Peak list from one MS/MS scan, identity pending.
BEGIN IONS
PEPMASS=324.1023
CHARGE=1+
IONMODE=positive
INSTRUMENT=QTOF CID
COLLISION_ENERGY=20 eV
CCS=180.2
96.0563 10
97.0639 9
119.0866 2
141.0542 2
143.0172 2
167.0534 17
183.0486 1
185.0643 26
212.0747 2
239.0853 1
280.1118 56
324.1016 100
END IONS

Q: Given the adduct [M+H]+, what is the neutral mass? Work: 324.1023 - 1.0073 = 323.0950 Da.
Mass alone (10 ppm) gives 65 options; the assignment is C14H17N3O4S, error +3.2 ppm, RDBE 8.
Fragment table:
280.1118 C13H18N3O2S+, loss of carbon dioxide (CO2)
185.0643 C9H13O2S+, loss of C5H5N3O2
167.0534 C9H11OS+, loss of C5H7N3O3
96.0563 C4H6N3+, loss of C10H12O4S
Our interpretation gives 1-methyl-4-[3-(propan-2-yl)benzenesulfonamido]-1H-pyrazole-5-carboxylic acid (C14H17N3O4S): CC(C)c1cccc(S(=O)(=O)Nc2cnn(C)c2C(=O)O)c1
A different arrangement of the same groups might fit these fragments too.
